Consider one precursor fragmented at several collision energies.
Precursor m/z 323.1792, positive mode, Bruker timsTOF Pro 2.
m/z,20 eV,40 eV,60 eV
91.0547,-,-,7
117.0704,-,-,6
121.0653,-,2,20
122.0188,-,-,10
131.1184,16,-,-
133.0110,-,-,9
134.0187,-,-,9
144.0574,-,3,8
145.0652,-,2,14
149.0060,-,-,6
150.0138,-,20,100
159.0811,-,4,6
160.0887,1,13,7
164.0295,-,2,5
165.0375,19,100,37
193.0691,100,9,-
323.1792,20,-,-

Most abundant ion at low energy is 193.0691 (C11H13OS+); at high energy it is 150.0138 (C8H6OS+).
{"adduct": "[M+H]+", "formula": "C17H26N2O2S", "smiles": "CNC(=O)C(C)(C)CNC1CCCSc2ccc(OC)cc21"}
